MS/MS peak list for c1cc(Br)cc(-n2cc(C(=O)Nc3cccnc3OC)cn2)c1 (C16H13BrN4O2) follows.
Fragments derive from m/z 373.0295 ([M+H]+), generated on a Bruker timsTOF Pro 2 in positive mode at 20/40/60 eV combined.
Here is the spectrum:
373.030	65	C16H14BrN4O2+
248.967	100	C10H6BrN2O+
181.961	3
170.048	10	C10H6N2O+
154.950	5	C6H4Br+
142.053	22	C9H6N2+
115.042	6
Collision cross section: 188.7
